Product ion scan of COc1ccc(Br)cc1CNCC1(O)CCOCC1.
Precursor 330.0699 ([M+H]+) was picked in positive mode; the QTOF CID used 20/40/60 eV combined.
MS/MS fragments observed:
89.0393:30 90.0472:62 92.0625:16 114.0922:2 119.0498:2 120.0578:8 168.9656:75 196.9714:2 198.9762:100 312.0597:12 330.0704:27
